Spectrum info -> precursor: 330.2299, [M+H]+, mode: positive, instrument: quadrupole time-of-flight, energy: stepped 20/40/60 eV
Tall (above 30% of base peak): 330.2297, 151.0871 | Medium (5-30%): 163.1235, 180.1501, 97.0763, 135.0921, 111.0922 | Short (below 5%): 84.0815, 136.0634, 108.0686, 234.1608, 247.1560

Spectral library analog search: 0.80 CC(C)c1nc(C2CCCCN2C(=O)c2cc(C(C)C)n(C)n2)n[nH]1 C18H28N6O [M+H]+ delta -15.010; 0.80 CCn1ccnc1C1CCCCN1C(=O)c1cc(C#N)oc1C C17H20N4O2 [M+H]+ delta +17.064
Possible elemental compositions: C16H32N3O2P (-1.8 ppm), C18H27N5O (+3.2 ppm), C18H35NS2 (+4.7 ppm), C17H31NO5 (+7.3 ppm); 10 CHNOPSFCl formulas within 10 ppm
Provide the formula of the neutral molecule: C18H27N5O
Deduced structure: CCn1ccnc1C1CCCCN1C(=O)c1cc(C(C)(C)C)n[nH]1
